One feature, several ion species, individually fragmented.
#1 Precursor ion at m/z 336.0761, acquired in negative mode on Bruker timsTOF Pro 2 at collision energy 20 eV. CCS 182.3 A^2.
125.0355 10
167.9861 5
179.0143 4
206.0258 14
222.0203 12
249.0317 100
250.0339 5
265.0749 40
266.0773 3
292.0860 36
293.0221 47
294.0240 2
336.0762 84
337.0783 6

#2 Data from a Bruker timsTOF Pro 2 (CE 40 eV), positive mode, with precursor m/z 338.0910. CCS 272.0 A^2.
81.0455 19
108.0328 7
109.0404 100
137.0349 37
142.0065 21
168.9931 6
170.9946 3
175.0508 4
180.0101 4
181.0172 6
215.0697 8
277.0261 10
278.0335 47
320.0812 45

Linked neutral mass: 337.0834 from 336.0761 as [M-H]-, 337.0837 from 338.0910 as [M+H]+
{"formula": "C15H16ClN3O4", "fragments": "from the [M-H]- precursor, 293.0221 C12H8ClN3O4-; 292.0860 C14H15ClN3O2-; 167.9861 C7H3ClNO2-; 125.0355 C5H5N2O2-", "smiles": "N(C(=O)c1cc(C(=O)O)nn1C)c1ccc(OCCC)c(Cl)c1"}
